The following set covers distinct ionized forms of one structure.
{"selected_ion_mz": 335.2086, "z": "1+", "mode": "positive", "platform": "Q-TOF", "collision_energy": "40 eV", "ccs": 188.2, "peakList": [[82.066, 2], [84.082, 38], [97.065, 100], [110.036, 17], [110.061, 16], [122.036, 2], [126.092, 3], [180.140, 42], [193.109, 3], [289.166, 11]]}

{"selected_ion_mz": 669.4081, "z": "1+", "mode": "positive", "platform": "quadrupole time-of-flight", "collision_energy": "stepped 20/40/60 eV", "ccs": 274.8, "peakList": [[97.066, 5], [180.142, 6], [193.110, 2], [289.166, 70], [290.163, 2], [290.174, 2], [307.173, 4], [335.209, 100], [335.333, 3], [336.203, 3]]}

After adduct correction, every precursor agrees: 334.2013 from 335.2086 as [M+H]+, 334.2004 from 669.4081 as [2M+H]+.
1. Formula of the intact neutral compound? C17H26N4O3
2. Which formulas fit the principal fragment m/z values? from the [2M+H]+ precursor, 335.209 C17H27N4O3+; 289.166 C15H21N4O2+; 97.066 C6H9O+
3. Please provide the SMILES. CCOC(=O)c1ncn(C2CCN(C(=O)C3CC3CC)CC2)c1N
